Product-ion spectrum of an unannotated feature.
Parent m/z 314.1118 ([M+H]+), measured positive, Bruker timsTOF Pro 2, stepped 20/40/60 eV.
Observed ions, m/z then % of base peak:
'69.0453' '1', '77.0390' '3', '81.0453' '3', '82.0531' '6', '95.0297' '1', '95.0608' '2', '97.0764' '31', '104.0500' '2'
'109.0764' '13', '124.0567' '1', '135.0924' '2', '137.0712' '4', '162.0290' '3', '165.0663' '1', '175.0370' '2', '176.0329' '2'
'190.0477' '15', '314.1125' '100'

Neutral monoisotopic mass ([M+H]+): 314.1118 - 1.0073 = 313.1045 Da
45 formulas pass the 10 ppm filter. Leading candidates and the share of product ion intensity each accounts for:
C7H14F3N9S +0.1 ppm, 100%
C9H12FN9O3 -0.6 ppm, 100%
C14H14F3N3O2 +2.3 ppm, 100%
C12H11N9O2 +3.0 ppm, 98%
C9H15N9O2S -7.7 ppm, 99%
Fragment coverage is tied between C14H14F3N3O2 and C7H14F3N9S; the assignment is C14H14F3N3O2 (+2.3 ppm, RDBE 8).
Fragment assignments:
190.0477 C8H7F3NO+, loss of C6H8N2O
137.0712 C7H9N2O+, loss of C7H6F3NO
109.0764 C6H9N2+, loss of C8H6F3NO2
97.0764 C5H9N2+, loss of C9H6F3NO2
82.0531 C4H6N2+, loss of C10H9F3NO2
Observed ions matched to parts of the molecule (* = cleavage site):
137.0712 *C(=O)Cn1ccnc1CC
109.0764 *Cn1ccnc1CC
97.0764 *n1ccnc1CC
Formula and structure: C14H14F3N3O2; CCc1nccn1CC(=O)Nc1ccc(OC(F)(F)F)cc1
